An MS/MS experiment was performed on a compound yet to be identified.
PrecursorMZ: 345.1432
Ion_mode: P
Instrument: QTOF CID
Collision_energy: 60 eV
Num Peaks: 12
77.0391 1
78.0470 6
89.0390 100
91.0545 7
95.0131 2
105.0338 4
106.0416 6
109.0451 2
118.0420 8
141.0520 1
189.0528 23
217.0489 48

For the [M+H]+ case the neutral comes to 345.1432 - 1.0073 = 344.1359 Da.
Formula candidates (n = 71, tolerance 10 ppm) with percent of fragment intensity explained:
C11H17FN8O4 +0.7 ppm, 100%
C12H21N6O4P -0.8 ppm, 99%
C16H22F2N2O2S -3.1 ppm, 100%
C16H19F3N2O3 +3.3 ppm, 100%
C18H20N2O5 -3.8 ppm, 99%
Same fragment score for C16H19F3N2O3 and C11H17FN8O4; reported formula C16H19F3N2O3 (error +3.3 ppm, RDBE 7).
Which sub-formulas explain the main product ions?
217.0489 C10H8F3O2+, loss of C6H12N2O
189.0528 C9H8F3O+, loss of C7H12N2O2
106.0416 C7H6O+, loss of C9H14F3N2O2
105.0338 C7H5O+, loss of C9H15F3N2O2; benzoyl
91.0545 C7H7+, loss of C9H13F3N2O3; benzyl/tropylium
89.0390 C7H5+, loss of C9H15F3N2O3
Answer: C16H19F3N2O3, c1cc(COCC(F)(F)F)ccc1C(=O)N1CCCC(C(N)=O)C1
